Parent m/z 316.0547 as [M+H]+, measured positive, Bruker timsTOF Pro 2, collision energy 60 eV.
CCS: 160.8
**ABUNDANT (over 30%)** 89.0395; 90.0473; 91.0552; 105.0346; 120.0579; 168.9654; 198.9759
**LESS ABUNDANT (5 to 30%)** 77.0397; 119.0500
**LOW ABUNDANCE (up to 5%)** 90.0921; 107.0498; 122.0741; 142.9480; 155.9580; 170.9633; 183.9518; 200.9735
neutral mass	315.0470
precursor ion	C13H19BrNO3+
fragments	198.9759 C8H8BrO+; 168.9654 C7H6Br+; 120.0579 C8H8O+; 105.0346 C7H5O+; 91.0552 C7H7+; 90.0473 C7H6+; 89.0395 C7H5+; 77.0397 C6H5+
diagnostic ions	91.0552 = benzyl/tropylium; 77.0397 = phenyl
formula	C13H18BrNO3
rdbe	5
groups	amide; alcohol; methoxy; benzene ring; aryl bromide
smiles	CCC(CO)NC(=O)Cc1cc(OC)ccc1Br
